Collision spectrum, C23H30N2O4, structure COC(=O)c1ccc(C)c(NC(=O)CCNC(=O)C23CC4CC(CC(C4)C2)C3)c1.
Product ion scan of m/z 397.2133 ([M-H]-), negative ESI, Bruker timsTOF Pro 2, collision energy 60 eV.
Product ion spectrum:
105.059 70 C7H7N-
141.059 2 C10H7N-
149.048 72 C8H7NO2-
164.072 100 C9H10NO2-
178.124 16 C11H16NO-
200.072 5 C12H10NO2-
218.082 6 C12H12NO3-
Ion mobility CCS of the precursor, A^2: 203.0
